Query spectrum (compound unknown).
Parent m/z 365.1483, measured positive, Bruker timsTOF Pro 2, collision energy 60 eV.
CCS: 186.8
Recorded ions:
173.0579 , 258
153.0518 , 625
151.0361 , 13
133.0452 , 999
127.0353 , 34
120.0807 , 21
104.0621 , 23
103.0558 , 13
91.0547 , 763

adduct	[M+H]+
formula	C19H19F3N2O2
smiles	CC(NC(=O)CNC(=O)Cc1ccccc1)c1cccc(C(F)(F)F)c1
